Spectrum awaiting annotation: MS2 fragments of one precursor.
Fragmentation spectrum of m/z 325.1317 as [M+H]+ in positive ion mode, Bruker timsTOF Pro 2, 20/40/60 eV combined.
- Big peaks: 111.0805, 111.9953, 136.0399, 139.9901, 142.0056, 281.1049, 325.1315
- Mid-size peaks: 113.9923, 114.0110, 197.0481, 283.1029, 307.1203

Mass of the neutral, [M+H]+ basis: 325.1317 - 1.0073 = 324.1244 Da
A 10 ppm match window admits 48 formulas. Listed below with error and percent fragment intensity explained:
C16H21ClN2O3 +1.1 ppm, 90%
C15H21N2O4P +1.6 ppm, 90%
C14H17FN4O4 +3.2 ppm, 90%
In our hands C16H21ClN2O3 and C15H21N2O4P covered the product ions equally; we went with C16H21ClN2O3 (+1.1 ppm, RDBE 7).
Which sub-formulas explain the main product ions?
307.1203 C16H20ClN2O2+, loss of water (H2O)
281.1049 C14H18ClN2O2+, loss of C2H4O
197.0481 C9H10ClN2O+, loss of C7H12O2
142.0056 C6H5ClNO+, loss of C10H17NO2
139.9901 C6H3ClNO+, loss of C10H19NO2
114.0110 C5H5ClN+, loss of C11H17NO3
111.9953 C5H3ClN+, loss of C11H19NO3
111.0805 C7H11O+, loss of C9H11ClN2O2
We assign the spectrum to 4-(5-chloropyridine-3-carbonyl)-2,8-dimethyl-1,9-dioxa-4-azaspiro[5.5]undecane, formula C16H21ClN2O3, SMILES CC1CC2(CCO1)CN(C(=O)c1cncc(Cl)c1)CC(C)O2.
